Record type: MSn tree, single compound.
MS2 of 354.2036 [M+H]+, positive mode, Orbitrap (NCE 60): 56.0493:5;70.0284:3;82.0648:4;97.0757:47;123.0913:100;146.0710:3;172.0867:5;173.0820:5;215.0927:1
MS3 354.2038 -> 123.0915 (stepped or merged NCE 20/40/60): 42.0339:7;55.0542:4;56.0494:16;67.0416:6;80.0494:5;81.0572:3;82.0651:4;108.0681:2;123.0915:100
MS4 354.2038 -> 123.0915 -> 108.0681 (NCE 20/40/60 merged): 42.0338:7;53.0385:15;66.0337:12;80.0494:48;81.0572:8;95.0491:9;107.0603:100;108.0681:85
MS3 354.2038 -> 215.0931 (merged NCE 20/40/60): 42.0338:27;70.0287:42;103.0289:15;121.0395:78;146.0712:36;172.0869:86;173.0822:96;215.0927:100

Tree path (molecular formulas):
C18H24N7O+ -(C11H13N5O)-> C7H11N2+ -(CH3)-> C6H8N2+
C18H24N7O+ -(C7H13N3)-> C11H11N4O+
FORMULA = C18H23N7O
SMILES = Cc1c(C(C)NC(=O)N2CCN(c3ccc(C#N)cn3)CC2)cnn1C
